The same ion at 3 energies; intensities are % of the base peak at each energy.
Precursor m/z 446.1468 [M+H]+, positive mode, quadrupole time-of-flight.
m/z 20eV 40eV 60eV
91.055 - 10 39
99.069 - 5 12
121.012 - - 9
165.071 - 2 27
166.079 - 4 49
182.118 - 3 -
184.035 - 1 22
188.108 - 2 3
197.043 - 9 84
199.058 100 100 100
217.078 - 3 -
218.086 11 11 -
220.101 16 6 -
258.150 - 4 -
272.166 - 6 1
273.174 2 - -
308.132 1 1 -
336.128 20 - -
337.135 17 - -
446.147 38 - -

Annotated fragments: 337.135 C17H23NO4S+; 336.128 C17H22NO4S+; 220.101 C9H18NO3S+; 218.086 C9H16NO3S+; 199.058 C13H11S+; 197.043 C13H9S+; 99.069 C5H9NO+; 91.055 C7H7+
Formula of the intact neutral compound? C23H27NO4S2
Elucidated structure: C1CCOC1CN(C(=O)C(Sc1ccccc1)c1ccccc1)C1CCS(=O)(=O)C1
